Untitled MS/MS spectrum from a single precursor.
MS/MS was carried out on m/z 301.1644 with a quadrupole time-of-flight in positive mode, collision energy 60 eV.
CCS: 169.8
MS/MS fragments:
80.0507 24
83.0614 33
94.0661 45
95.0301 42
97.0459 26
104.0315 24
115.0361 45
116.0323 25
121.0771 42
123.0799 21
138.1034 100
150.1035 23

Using [M+H]+, the arithmetic 301.1644 - 1.0073 gives 300.1571 Da for M.
Mass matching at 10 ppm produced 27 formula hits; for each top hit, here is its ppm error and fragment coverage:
C9H17FN10O +0.1 ppm, 95%
C14H19F3N4 +3.1 ppm, 100%
C11H20N6O4 +8.4 ppm, 80%
C13H21FN4O3 -8.8 ppm, 85%
Result: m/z 104.0315 explained (C4H4F2N+, C14H19F3N4); not explained (C9H17FN10O).
Preferred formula C14H19F3N4 -- +3.1 ppm, RDBE 6, strongest fragment support.
Fragment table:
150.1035 C8H12N3+, loss of C6H8F3N
138.1034 C7H12N3+, loss of C7H8F3N
123.0799 C6H9N3+, loss of C8H11F3N
121.0771 C7H9N2+, loss of C7H11F3N2
116.0323 C5H4F2N+, loss of C9H16FN3
115.0361 C6H5F2+, loss of C8H15FN4
104.0315 C4H4F2N+, loss of C10H16FN3
94.0661 C6H8N+, loss of C8H12F3N3
80.0507 C5H6N+, loss of C9H14F3N3
Fragment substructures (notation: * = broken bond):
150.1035 *CNc1cc(C)nc(CC)n1
138.1034 *Nc1cc(C)nc(CC)n1
121.0771 *c1cc(C)nc(CC)n1
94.0661 *CC12CNCC1(*)C2
The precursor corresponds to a C14H19F3N4 species with structure CCc1nc(C)cc(NCC23CNCC2(C(F)(F)F)C3)n1.
